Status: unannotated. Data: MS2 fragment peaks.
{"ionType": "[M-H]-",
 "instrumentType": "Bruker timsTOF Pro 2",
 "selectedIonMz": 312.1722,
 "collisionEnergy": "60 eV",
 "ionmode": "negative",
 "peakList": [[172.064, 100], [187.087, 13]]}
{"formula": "C18H23N3O2", "smiles": "CCc1ccc2nc(CC(=O)NC3CCCCC3)[nH]c(=O)c2c1"}
